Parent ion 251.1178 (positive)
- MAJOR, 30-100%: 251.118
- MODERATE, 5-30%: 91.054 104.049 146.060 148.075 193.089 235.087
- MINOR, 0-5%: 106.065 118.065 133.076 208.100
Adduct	[M+H]+
Formula	C16H14N2O
Rdbe	11
Class	Organoheterocyclic compounds > Diazanaphthalenes
Np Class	Alkaloids > Anthranilic acid alkaloids > Quinazoline alkaloids
Name	Arborine
Smiles	O=c1nc(Cc2ccccc2)n(C)c2ccccc12
Instrument	Orbitrap ID-X
Collision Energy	stepped or merged NCE 20/60
